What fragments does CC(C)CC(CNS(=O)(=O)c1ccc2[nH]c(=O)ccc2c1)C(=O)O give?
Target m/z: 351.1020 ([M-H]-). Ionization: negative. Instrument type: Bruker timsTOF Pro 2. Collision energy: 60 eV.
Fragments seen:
**> 30 %** 77.9655 79.9812 142.0299 143.0378 158.0487 159.0569 160.0408 223.0185
**5–30 %** 114.0347 159.0331
**≤ 5 %** 131.0372 132.0449
CCS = 182.8
